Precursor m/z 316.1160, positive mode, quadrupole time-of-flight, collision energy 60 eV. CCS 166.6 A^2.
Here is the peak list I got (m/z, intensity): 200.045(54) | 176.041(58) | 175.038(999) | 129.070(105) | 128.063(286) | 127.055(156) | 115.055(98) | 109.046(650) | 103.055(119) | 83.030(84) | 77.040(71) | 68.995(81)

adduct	[M+H]+
formula	C15H16F3NO3
smiles	O=C(N1CC(O)C1)C1(Cc2ccc(OC(F)(F)F)cc2)CC1
